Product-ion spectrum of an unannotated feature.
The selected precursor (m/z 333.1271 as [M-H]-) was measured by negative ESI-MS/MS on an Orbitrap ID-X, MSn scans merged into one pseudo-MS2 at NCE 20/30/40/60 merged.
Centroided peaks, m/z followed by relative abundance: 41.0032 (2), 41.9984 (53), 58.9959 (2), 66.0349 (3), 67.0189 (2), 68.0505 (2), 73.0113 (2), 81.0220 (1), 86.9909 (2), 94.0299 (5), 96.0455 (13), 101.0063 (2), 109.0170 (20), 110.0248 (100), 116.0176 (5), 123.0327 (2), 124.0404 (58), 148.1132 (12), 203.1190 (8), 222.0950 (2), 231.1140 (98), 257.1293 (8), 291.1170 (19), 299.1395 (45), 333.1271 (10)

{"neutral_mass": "334.1351", "precursor_ion": "C17H21N2O3S-", "diagnostic_ions": "41.9984 = cyanate", "formula": "C17H22N2O3S", "rdbe": "8", "groups": "amide, imide, thioether, benzene ring", "smiles": "CCCCc1ccc(NC(=O)CN2C(=O)CSC(C)C2=O)cc1"}
